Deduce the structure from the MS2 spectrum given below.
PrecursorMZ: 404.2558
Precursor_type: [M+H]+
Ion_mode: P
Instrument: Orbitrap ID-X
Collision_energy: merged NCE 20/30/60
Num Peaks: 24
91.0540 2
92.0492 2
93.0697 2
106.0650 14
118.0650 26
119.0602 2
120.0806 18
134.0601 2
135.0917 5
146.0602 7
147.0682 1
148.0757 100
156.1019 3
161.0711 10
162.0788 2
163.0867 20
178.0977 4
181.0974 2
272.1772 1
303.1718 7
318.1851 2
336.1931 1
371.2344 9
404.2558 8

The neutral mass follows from [M+H]+ as 404.2558 - 1.0073 = 403.2485 Da.
Q: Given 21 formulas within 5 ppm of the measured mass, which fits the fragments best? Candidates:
C15H33N9O2S +1.8 ppm, 92%
C20H30FN7O -2.6 ppm, 90%
C22H33N3O4 +3.5 ppm, 92%
C20H35F2N3OS +4.1 ppm, 83%
Parsimony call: C22H33N3O4 (+3.5 ppm, RDBE 8) beats C15H33N9O2S, which covers the fragments equally but needs more heteroatom kinds.
Identify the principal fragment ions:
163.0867 C9H11N2O+, loss of C13H23NO3
148.0757 C9H10NO+, loss of C13H24N2O3
120.0806 C8H10N+, loss of C14H24N2O4
118.0650 C8H8N+, loss of C14H26N2O4
106.0650 C7H8N+, loss of C15H26N2O4
Putative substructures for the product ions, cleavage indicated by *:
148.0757 *Cc1ccc(CCC(*)=O)nc1
120.0806 *CCc1ccc(C*)cn1
118.0650 *CCc1ccc(C*)cn1
Compound: HDAC-IN-3. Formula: C22H33N3O4. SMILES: O=C(CCc1ccc(CNC(C(=O)OC2CCCC2)C2CCCCC2)cn1)NO.
